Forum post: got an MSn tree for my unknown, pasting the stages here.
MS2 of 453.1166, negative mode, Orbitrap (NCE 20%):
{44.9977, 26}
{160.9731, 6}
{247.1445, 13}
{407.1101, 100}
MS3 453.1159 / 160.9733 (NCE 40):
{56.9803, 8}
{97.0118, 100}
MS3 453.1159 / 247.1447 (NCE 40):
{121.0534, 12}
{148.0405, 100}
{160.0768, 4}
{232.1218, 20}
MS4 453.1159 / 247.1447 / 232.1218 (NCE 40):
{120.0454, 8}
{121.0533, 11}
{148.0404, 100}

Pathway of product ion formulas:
C20H25N2O6S2-, minus C15H20N2O4 gives C5H5O2S2-
C20H25N2O6S2-, minus C6H6O4S2 gives C14H19N2O2-, minus CH3 gives C13H16N2O2-
1. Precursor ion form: [M+HCOO]-
2. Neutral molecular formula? C19H24N2O4S2
3. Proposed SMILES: COc1ccc(NC(=O)C2CCCN(S(=O)(=O)c3ccc(C)s3)C2)cc1C
